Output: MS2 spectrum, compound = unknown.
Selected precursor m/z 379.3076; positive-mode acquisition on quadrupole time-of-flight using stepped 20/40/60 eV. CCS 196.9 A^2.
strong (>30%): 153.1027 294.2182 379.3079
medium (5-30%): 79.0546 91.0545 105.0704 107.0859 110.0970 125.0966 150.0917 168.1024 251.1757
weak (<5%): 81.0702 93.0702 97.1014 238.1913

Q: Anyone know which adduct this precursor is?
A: [M+H]+
Q: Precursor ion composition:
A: C21H39N4O2+
Q: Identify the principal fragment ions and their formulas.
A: 294.2182 C16H28N3O2+, 251.1757 C14H23N2O2+, 168.1024 C9H14NO2+, 153.1027 C8H13N2O+, 107.0859 C8H11+
Q: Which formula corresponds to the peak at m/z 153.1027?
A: C8H13N2O+
Q: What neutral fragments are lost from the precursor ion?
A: C5H11N (piperidine) to 294.2182
Q: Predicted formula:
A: C21H38N4O2
Q: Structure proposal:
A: CN1CCC(CNC(=O)N2CC3CCC2C(CO)C3)(N2CCCCC2)CC1
